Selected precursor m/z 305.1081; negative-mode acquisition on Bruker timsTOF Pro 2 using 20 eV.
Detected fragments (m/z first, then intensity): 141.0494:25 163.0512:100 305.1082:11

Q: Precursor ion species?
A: [M-H]-
Q: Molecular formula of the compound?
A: C14H18N4O2S
Q: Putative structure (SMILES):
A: Cc1nc(C)c(CC(=O)Nc2nc(C(C)C)cs2)c(=O)[nH]1
